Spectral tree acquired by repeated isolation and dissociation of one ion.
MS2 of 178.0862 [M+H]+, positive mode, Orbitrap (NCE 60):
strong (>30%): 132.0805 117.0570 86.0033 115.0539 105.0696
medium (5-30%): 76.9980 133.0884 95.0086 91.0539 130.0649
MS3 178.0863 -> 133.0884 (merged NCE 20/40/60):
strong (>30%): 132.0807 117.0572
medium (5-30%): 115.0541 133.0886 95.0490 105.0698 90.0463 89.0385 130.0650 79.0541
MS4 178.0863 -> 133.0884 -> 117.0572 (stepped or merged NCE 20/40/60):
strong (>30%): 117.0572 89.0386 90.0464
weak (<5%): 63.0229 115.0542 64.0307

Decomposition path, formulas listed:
C10H12NO2+ -(CHO2)-> C9H11N+ -(CH4)-> C8H7N+
- Give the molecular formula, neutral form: C10H11NO2
- Tentative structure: O=C(O)Cc1ccc2c(c1)NCC2
- So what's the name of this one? 2-(2,3-dihydro-1H-indol-6-yl)acetic acid
